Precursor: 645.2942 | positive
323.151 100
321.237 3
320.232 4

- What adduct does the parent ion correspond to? [2M+H]+
- What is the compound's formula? C18H18N4O2
- Which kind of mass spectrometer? Bruker timsTOF Pro 2
- Energy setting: 20 eV
- Collision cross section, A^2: 245.7
